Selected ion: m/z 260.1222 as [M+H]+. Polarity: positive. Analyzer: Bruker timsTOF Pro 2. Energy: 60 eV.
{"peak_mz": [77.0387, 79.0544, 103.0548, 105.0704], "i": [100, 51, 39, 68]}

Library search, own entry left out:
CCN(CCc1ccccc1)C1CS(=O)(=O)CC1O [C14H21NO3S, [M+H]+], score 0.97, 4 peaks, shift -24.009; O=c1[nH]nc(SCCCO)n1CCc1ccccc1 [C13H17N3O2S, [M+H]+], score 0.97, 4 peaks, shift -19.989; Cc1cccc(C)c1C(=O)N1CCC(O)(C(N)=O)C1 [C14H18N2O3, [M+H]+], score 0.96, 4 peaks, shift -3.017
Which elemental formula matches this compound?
C14H17N3S
Product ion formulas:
105.0704 C8H9+, 103.0548 C8H7+, 79.0544 C6H7+, 77.0387 C6H5+
Can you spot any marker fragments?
77.0387 = phenyl
Q: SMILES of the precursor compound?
C=CCn1c(C)nnc1SCc1ccccc1C
